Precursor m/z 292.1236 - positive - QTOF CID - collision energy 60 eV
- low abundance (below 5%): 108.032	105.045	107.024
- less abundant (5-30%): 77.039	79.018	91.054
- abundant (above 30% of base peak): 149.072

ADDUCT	[M+H]+
NEUTRAL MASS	291.1154
PRECURSOR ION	C13H18N5OS+
FRAGMENTS	149.072 C8H9N2O+
FORMULA	C13H17N5OS
RDBE	8
GROUPS	amide; pyrazole
SMILES	CC(C)c1nnc(NC(=O)c2cc3n(n2)CCCC3)s1
